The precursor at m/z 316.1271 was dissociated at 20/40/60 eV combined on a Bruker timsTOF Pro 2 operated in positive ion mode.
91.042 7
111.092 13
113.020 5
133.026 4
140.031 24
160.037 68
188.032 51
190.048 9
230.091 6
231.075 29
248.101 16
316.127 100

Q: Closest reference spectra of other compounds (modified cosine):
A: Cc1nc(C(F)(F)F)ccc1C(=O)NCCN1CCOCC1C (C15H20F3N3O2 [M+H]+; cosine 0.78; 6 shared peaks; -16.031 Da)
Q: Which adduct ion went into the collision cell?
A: [M+H]+
Q: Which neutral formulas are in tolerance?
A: C14H16F3N3O2 (+1.1 ppm), C10H23FN3O3PS (+5.2 ppm), C10H12F3N9 (+9.7 ppm); 43 CHNOPSFCl formulas within 10 ppm
Q: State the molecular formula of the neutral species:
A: C14H16F3N3O2
Q: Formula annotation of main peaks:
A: 248.101 C10H13F3N3O+; 231.075 C10H10F3N2O+; 188.032 C8H5F3NO+; 160.037 C7H5F3N+; 140.031 C7H4F2N+
Q: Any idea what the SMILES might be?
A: Cc1ncc(C(F)(F)F)cc1C(=O)N1CCNC(=O)CC1C
